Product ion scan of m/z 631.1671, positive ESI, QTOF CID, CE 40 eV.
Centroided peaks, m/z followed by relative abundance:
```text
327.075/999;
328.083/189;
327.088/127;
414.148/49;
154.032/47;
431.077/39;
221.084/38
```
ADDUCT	[2M+Na]+
FORMULA	C15H16N2O3S
RDBE	9
SMILES	COC(=O)c1ccc(NC(=O)CCc2csc(C)n2)cc1
